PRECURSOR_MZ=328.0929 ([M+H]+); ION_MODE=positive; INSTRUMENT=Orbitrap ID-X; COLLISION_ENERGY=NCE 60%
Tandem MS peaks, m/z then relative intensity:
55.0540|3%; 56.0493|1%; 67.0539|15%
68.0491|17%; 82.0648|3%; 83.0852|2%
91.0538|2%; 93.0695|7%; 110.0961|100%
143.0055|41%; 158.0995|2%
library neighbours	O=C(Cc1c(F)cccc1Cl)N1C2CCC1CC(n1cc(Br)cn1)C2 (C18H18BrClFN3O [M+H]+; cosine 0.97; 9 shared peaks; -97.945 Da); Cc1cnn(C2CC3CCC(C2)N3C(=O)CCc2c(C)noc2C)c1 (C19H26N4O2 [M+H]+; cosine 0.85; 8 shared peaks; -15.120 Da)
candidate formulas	C16H19ClFNOS (-1.1 ppm), C13H17ClF3NO3 (+2.2 ppm), C11H16F3N3O3S (-2.5 ppm), C9H10F5N7O (-3.3 ppm), C19H12F3NO (-4.5 ppm); 36 CHNOPSFCl formulas within 5 ppm
formula	C16H19ClFNOS
precursor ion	C16H20ClFNOS+
fragments	143.0055 C7H5ClF+; 110.0961 C7H12N+; 68.0491 C4H6N+
diagnostic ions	91.0538 = benzyl/tropylium
smiles	CSC1CC2CCC(C1)N2C(=O)Cc1c(F)cccc1Cl
